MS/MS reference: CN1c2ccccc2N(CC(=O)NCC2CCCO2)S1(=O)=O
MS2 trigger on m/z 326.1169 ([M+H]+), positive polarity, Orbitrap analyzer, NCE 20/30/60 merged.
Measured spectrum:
67.0538 3.1
85.0643 7.0
92.0490 8.4
102.0909 7.0
130.0859 2.7
133.0755 100.0
197.0375 4.5
242.0593 2.0
326.1164 16.9
